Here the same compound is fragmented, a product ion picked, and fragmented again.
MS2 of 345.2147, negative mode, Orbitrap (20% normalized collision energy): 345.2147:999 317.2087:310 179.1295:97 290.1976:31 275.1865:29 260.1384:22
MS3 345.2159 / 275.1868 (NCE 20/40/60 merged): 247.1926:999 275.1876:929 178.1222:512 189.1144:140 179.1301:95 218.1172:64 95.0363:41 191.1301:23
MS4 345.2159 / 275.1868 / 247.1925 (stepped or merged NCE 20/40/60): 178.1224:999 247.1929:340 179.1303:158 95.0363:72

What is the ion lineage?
C16H25N8O-, minus CH2N4 gives C15H23N4O-, minus CO gives C14H23N4-
adduct	[M-H]-
formula	C16H26N8O
smiles	CCC(C)C(C(=O)Nc1n[nH]c(CCC2CCCC2)n1)n1cnnn1
